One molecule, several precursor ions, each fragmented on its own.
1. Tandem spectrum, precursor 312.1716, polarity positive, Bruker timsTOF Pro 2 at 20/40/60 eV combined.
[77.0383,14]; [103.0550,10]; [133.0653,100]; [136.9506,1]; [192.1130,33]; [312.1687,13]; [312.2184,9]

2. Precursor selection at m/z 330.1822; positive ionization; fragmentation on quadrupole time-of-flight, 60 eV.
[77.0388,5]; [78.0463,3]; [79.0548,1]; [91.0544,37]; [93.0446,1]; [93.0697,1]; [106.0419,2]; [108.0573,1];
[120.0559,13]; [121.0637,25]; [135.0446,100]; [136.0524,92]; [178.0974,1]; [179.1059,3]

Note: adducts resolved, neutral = 329.1749 from 312.1716 as [M+H-H2O]+, 329.1749 from 330.1822 as [M+H]+.
Question: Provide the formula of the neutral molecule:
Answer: C18H23N3O3
Question: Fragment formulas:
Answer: from the [M+H-H2O]+ precursor, 192.1130 C10H14N3O+; 133.0653 C9H9O+; 103.0550 C8H7+; 77.0383 C6H5+
Question: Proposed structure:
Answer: COc1cccc(CNc2ccc(N3CCOCC3)cn2)c1OC
Question: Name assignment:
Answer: N-[(2,3-dimethoxyphenyl)methyl]-5-(morpholin-4-yl)pyridin-2-amine
